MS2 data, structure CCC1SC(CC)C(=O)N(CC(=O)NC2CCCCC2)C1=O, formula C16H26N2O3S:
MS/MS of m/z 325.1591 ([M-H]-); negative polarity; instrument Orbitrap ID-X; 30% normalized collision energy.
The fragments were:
Intense, 30-100%	291.1706 [C16H23N2O3-] 143.0528 [C7H11OS-] 255.1163 [C12H19N2O2S-] 181.0974 [C9H13N2O2-]
Moderate, 5-30%	325.1582 [C16H25N2O3S-] 166.0865 [C9H12NO2-] 296.1190 [C14H20N2O3S-] 184.0971 267.0799 [C12H15N2O3S-]
Faint, 0-5%	137.0474 [C7H7NO2-] 152.0709 [C8H10NO2-] 115.0580 [C6H11S-] 192.0662 [C10H10NO3-] 263.1391 [C14H19N2O3-] 257.1328 [C12H21N2O2S-]
